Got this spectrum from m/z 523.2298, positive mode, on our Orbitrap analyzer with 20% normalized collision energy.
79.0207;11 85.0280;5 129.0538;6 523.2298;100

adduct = [M+Na]+
formula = C28H36O8
fragments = 85.0280 C4H5O2+
np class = Shikimates and Phenylpropanoids / Lignans / Dibenzocyclooctadienes lignans
smiles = CC=C(C)C(=O)Oc1c(OC)c(OC)cc2c1-c1c(cc(OC)c(OC)c1OC)CC(C)(O)C(C)C2
main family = Schisandraceae
